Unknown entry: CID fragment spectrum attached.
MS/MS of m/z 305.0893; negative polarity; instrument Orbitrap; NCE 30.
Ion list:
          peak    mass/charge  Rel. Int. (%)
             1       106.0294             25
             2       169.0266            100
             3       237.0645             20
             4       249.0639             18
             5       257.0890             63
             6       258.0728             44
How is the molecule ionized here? [M-H]-. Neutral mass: 306.0980. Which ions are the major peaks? 258.0728 C15H10F2NO-, 257.0890 C15H11F2N2-, 249.0639 C13H8F3N2-, 169.0266 C9H4F3-, 106.0294 C6H4NO-. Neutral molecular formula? C16H13F3N2O. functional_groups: amide, nitrile, benzene ring, trifluoromethyl, alkyne. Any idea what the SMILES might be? N#CC1(CC(=O)NCC#Cc2ccc(C(F)(F)F)cc2)CC1.
